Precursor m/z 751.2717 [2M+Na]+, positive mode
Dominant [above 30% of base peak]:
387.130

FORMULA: C19H19F3N2O2
PRECURSOR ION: C38H38F6N4NaO4+
INSTRUMENT: Bruker timsTOF Pro 2
COLLISION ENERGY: 20/40/60 eV combined
CCS: 259.6
